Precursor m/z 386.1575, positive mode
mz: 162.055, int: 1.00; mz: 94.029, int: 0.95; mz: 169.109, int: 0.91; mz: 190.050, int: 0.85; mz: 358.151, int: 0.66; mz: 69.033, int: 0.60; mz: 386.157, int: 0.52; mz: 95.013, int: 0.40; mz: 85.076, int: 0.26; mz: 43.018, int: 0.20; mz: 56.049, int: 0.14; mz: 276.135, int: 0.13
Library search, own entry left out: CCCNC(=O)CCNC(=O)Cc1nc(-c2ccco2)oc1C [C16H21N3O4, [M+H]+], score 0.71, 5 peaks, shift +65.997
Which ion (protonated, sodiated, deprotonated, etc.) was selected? [M+H]+
Possible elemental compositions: C17H19N7O4 (+1.0 ppm), C13H23F3N5O3P (+3.0 ppm), C11H21F2N7O6 (-5.0 ppm); 50 CHNOPSFCl formulas within 5 ppm
Formula: C17H19N7O4
Enter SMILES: Cc1oc(-c2ccco2)nc1CC(=O)N1CCN(C(=O)Cn2cnnn2)CC1
Which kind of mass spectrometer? Orbitrap ID-X
Energy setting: stepped or merged NCE 15/20/60
